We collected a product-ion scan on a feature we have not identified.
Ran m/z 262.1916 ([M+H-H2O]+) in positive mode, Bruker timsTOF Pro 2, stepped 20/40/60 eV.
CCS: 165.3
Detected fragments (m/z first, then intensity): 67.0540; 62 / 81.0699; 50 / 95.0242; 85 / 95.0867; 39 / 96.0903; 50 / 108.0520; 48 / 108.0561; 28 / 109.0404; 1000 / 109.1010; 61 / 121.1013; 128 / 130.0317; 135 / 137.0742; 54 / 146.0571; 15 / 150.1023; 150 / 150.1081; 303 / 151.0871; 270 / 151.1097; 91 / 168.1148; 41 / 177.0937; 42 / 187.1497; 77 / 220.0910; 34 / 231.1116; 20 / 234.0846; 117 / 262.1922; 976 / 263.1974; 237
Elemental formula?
C15H25N3O2
What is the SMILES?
Cc1cc(C(=O)NCC2(CCO)CCC2)nn1C(C)C
